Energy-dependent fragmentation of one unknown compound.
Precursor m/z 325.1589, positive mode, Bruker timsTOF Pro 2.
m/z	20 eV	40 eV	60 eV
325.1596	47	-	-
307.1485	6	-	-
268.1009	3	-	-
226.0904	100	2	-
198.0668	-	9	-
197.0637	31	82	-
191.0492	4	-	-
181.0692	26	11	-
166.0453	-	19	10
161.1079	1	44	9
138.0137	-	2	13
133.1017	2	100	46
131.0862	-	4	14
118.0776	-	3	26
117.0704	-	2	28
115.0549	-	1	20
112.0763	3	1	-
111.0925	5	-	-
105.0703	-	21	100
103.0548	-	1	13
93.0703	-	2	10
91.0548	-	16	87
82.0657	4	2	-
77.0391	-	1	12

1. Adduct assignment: [M+H]+
2. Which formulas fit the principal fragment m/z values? 226.0904 C11H16NO2S+; 197.0637 C10H13O2S+; 181.0692 C10H13OS+; 166.0453 C9H10OS+; 133.1017 C10H13+; 131.0862 C10H11+; 118.0776 C9H10+; 117.0704 C9H9+
3. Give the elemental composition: C16H24N2O3S
4. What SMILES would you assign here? C=CCNC(=O)CCNS(=O)(=O)c1ccc(C(C)(C)C)cc1
